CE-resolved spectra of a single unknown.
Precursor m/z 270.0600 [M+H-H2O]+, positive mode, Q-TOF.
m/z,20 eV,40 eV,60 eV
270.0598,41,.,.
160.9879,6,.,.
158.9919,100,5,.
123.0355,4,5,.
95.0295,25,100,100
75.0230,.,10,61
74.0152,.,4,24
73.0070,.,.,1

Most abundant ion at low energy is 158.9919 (C6H4FO2S+); at high energy it is 95.0295 (C6H4F+).
- What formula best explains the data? C12H14FNO4S
- Structural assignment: O=C(O)C1CCC(NS(=O)(=O)c2ccc(F)cc2)C1
- Chemical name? rac-(1R,3S)-3-(4-fluorobenzenesulfonamido)cyclopentane-1-carboxylic acid
